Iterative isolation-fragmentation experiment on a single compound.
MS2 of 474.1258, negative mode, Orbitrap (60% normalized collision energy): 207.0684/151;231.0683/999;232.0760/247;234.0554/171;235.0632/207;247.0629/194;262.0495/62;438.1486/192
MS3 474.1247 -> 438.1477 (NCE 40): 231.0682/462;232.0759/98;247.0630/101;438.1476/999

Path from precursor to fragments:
C23H25ClN3O4S- -(ClH)-> C23H24N3O4S-
Precursor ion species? [M+Cl]-. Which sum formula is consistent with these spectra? C23H25N3O4S. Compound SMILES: O=c1[nH]c2c(c3ccccc13)Cc1cc(S(=O)(=O)NCCCN3CCOCC3)ccc1-2.
